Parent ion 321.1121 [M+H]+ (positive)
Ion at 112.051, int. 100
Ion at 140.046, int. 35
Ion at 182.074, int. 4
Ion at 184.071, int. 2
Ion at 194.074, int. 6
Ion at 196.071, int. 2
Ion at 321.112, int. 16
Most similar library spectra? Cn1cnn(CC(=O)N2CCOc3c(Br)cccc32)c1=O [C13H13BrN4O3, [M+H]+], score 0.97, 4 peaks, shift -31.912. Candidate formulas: C11H18FN4O4P (-0.5 ppm), C15H17ClN4O2 (+2.6 ppm), C14H25O2PS2 (+4.6 ppm), C9H18F2N2O8 (+5.3 ppm), C8H11F3N10O (-6.6 ppm); 70 CHNOPSFCl formulas within 10 ppm. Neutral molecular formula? C15H17ClN4O2. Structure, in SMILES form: Cc1ccc(Cl)c2c1CCCN2C(=O)Cn1ncn(C)c1=O. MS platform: Bruker timsTOF Pro 2. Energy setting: 20 eV. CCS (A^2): 169.0.
